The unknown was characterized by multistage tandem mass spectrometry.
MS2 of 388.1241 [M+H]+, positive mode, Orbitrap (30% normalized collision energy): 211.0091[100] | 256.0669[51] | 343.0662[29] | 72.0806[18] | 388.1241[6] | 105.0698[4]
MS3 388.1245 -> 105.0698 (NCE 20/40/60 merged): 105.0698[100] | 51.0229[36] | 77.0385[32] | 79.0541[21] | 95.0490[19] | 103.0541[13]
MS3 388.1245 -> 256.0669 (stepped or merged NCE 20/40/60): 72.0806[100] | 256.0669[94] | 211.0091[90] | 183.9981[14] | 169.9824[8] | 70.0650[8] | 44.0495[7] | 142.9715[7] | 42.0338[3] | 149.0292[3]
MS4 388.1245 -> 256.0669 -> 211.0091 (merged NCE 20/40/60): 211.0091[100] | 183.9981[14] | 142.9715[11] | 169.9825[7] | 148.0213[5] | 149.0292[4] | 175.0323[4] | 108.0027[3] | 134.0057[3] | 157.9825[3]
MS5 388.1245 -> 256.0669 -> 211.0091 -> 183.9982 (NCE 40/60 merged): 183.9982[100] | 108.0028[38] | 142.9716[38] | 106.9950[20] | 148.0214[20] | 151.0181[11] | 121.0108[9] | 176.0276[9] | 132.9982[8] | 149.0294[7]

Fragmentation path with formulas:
C20H23ClN3OS+ -(C12H14ClN3OS)-> C8H9+
C20H23ClN3OS+ -(C9H8O)-> C11H15ClN3S+ -(C2H7N)-> C9H8ClN2S+ -(CHN)-> C8H7ClNS+
1. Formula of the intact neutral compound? C20H22ClN3OS
2. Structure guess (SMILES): CN(C)CCN(C(=O)CCc1ccccc1)c1nc2c(Cl)cccc2s1
